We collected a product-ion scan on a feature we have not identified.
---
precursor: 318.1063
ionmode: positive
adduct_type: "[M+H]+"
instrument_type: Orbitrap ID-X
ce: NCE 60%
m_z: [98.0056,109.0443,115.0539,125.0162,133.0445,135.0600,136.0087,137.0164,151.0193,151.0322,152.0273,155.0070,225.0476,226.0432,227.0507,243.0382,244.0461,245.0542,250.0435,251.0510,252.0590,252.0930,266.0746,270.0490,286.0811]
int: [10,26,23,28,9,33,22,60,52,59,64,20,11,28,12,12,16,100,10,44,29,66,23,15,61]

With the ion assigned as [M+H]+, the free molecule has mass 318.1063 - 1.0073 = 317.0990.
Mass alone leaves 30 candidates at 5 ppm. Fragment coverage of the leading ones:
C14H18F2NO3P -0.7 ppm, 86%
C15H18ClF2NO2 -1.2 ppm, 88%
C9H13F2N9S +2.4 ppm, 85%
C16H16FN3OS -2.5 ppm, 100%
We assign C16H16FN3OS, which fits the MS/MS peaks best (-2.5 ppm; RDBE = 10).
Key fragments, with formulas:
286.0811 C15H13FN3S+, loss of methanol (CH4O)
152.0273 C6H6N3S+, loss of C10H11FO
151.0193 C6H5N3S+, loss of C10H12FO
137.0164 C6H5N2S+, loss of C10H12FNO
135.0600 C9H8F+, loss of C7H9N3OS
Fragment-to-structure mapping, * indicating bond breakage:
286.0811 *C(C)(CNc1nc2cnccc2s1)c1ccccc1F
152.0273 *Nc1nc2cnccc2s1
151.0193 *Nc1nc2cnccc2s1
137.0164 *c1nc2cnccc2s1
Annotation: COC(C)(CNc1nc2cnccc2s1)c1ccccc1F, C16H16FN3OS
